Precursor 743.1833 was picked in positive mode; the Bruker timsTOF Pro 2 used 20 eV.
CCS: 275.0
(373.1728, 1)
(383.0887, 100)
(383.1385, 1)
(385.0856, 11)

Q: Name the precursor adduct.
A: [2M+Na]+
Q: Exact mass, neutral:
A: 360.0989
Q: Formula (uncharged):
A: C17H17ClN4O3
